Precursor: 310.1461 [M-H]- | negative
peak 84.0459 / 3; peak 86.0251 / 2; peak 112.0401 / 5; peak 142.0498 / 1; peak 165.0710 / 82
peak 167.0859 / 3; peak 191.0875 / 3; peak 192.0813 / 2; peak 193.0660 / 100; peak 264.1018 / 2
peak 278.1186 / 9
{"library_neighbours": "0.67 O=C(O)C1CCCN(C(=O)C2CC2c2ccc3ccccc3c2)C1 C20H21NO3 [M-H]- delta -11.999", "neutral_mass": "311.1521", "formula": "C19H21NO3", "fragments": "278.1186 C18H16NO2-; 193.0660 C14H9O-; 167.0859 C13H11-; 165.0710 C13H9-; 112.0401 C5H6NO2-; 84.0459 C4H6NO-", "smiles": "c1cccc(C)c1-c1ccccc1C(=O)NC1CCOCC1O", "instrument": "Bruker timsTOF Pro 2", "collision_energy": "40 eV", "ccs": "173.8"}
